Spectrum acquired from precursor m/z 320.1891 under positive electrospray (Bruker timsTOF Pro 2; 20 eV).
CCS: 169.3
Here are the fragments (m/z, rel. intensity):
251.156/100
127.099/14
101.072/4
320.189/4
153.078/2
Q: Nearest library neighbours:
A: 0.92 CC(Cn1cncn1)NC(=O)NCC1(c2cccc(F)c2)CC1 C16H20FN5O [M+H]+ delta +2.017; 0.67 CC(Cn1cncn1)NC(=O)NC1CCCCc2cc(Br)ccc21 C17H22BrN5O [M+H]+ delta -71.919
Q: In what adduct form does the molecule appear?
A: [M+H]+
Q: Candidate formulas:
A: C13H23F2N5O2 (-0.5 ppm), C16H22FN5O (+3.1 ppm), C16H30FNS2 (+4.6 ppm), C15H26FNO5 (+7.3 ppm); 17 CHNOPSFCl formulas within 10 ppm
Q: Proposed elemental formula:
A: C16H22FN5O
Q: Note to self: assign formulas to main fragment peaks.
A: 251.156 C14H20FN2O+, 127.099 C5H11N4+, 101.072 C4H9N2O+
Q: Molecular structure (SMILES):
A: CC(Cn1cncn1)NC(=O)NCC(C)(C)c1ccc(F)cc1
